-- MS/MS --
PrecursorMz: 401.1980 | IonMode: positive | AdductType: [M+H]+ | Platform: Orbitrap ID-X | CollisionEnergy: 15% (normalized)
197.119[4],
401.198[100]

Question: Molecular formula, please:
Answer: C21H25FN4O3
Question: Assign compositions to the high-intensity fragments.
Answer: 197.119 C9H14FN4+
Question: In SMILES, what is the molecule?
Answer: Cc1ncnc(N2CCN(C(=O)COc3cccc4c3OC(C)(C)C4)CC2)c1F
